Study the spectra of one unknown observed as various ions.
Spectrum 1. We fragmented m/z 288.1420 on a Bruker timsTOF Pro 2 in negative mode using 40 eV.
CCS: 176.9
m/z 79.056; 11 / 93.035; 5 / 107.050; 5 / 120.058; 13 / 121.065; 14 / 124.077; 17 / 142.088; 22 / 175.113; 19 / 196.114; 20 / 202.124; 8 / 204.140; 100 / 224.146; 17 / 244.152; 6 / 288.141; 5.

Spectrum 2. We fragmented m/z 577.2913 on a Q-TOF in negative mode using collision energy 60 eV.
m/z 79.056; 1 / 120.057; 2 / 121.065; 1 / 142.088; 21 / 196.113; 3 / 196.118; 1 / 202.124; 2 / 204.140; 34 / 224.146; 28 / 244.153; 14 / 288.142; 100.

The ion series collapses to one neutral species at 289.1493 from 288.1420 as [M-H]-; 289.1493 from 577.2913 as [2M-H]-.
Formula	C14H21F2NO3
Fragments	from the [M-H]- precursor, 224.146 C13H19FNO-, 204.140 C13H18NO-, 196.114 C11H15FNO-, 175.113 C12H15O-, 142.088 C7H12NO2-
Smiles	O=C(O)CC1CCN(C(=O)C2CCC(F)(F)CC2)CC1
